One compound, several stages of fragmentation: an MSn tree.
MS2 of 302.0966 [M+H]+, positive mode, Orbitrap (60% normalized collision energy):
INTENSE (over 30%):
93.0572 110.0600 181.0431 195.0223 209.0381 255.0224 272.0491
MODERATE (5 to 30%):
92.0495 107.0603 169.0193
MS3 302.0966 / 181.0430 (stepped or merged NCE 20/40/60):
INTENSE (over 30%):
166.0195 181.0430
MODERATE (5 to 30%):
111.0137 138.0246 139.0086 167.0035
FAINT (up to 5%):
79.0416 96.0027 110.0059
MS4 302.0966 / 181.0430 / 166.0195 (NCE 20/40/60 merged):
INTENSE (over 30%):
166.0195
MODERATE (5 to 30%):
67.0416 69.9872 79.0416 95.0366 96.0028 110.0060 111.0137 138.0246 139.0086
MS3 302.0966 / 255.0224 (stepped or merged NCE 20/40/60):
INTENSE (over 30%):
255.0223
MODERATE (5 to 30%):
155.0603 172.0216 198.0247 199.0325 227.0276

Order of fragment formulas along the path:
C15H16N3O2S+, minus C7H7NO gives C8H9N2OS+, minus CH3 gives C7H6N2OS+
C15H16N3O2S+, minus C2H9N gives C13H7N2O2S+
{"formula": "C15H15N3O2S", "smiles": "COc1ccc(OC)c2sc(NCc3ccccn3)nc12"}
